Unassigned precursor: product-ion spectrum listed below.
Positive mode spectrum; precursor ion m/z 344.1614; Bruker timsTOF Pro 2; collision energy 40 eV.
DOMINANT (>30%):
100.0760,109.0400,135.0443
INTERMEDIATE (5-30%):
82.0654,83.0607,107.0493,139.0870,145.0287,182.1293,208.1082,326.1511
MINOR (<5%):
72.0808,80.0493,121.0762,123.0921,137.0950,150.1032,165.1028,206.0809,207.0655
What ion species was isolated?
[M+H]+
Neutral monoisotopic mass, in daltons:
343.1532
Which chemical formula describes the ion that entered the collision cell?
C18H22N3O4+
Give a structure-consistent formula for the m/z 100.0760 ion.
C5H10NO+
Empirical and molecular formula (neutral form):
C18H21N3O4
Hydrogen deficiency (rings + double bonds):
10
Annotated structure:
Cn1cc(C2(C)CN(C(=O)Cc3ccc(C(=O)O)cc3)CCO2)cn1
Name:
4-{2-[2-methyl-2-(1-methyl-1H-pyrazol-4-yl)morpholin-4-yl]-2-oxoethyl}benzoic acid
